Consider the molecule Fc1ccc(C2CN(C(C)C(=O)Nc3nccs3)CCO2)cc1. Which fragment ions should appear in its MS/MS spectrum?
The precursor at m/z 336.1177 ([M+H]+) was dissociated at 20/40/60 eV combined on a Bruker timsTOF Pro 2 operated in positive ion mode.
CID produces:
Peak: 70.065 / 0.06 (C4H8N+); Peak: 103.055 / 0.05 (C8H7+); Peak: 109.045 / 0.13 (C7H6F+); Peak: 123.061 / 0.07 (C8H8F+); Peak: 127.055 / 0.02 (C10H7+); Peak: 135.057 / 0.10; Peak: 136.057 / 0.06 (C8H7FN+); Peak: 147.061 / 0.04 (C10H8F+)
Peak: 148.057 / 0.03 (C9H7FN+); Peak: 149.063 / 0.02; Peak: 164.088 / 0.29 (C10H11FN+); Peak: 208.114 / 1.00 (C12H15FNO+); Peak: 236.108 / 0.09 (C13H15FNO2+); Peak: 336.118 / 0.26 (C16H19FN3O2S+)
Collision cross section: 180.1
